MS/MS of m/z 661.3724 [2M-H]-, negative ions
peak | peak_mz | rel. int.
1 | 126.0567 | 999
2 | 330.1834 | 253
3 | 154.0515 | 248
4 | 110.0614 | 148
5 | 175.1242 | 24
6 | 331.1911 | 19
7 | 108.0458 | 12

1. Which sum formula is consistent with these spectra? C18H25N3O3
2. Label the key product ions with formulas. 330.1834 C18H24N3O3-; 154.0515 C7H8NO3-; 126.0567 C6H8NO2-
3. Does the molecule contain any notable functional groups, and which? carboxylic acid; amide; tertiary amine; aniline nitrogen; benzene ring; piperazine; pyrrolidine
4. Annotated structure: Cc1cccc(N2CCN(C(=O)CN3CCCC3C(=O)O)CC2)c1
5. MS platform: Bruker timsTOF Pro 2
6. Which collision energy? 60 eV
7. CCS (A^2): 253.4
